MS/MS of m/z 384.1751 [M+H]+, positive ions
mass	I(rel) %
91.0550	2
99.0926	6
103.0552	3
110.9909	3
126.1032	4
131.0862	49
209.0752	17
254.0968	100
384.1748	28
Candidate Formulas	C19H19F2N7 (+2.1 ppm), C21H25N3O2S (+2.8 ppm), C15H28Cl2FN5O (+6.1 ppm), C15H27ClF5NO2 (+7.2 ppm), C15H30NO8P (-8.0 ppm); 79 CHNOPSFCl formulas within 10 ppm
Formula	C21H25N3O2S
Fragments	209.0752 C10H13N2OS+; 131.0862 C10H11+; 99.0926 C5H11N2+
Groups	amide, tertiary amine, benzene ring, piperazine, thiophene
Smiles	C1CN(C(=O)c2cccs2)CCN1CC(=O)NC1(c2ccccc2)CCC1
Name	N-(1-phenylcyclobutyl)-2-[4-(thiophene-2-carbonyl)piperazin-1-yl]acetamide
Instrument	Bruker timsTOF Pro 2
Collision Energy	20 eV
Ccs	198.3
